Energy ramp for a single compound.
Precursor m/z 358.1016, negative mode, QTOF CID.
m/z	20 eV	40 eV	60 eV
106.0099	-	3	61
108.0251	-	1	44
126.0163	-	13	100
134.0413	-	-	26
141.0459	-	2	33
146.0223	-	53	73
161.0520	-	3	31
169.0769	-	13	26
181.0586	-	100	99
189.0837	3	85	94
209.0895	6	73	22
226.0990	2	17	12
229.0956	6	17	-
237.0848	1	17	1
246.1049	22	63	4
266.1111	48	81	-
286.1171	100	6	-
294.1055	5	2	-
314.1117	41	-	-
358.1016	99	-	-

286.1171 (C13H15F3N3O-) is most intense at low collision energy but is overtaken by 126.0163 (C6H2F2N-) at high collision energy.
Question: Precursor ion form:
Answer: [M-H]-
Question: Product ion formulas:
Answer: 314.1117 C14H15F3N3O2-; 286.1171 C13H15F3N3O-; 266.1111 C13H14F2N3O-; 237.0848 C12H11F2N2O-; 229.0956 C11H12F3N2-; 226.0990 C13H12N3O-; 146.0223 C6H3F3N-; 126.0163 C6H2F2N-
Question: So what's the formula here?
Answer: C15H16F3N3O4
Question: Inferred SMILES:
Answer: CNC(=O)C1CCC(C(=O)O)N(C(=O)c2ccc(C(F)(F)F)cn2)C1
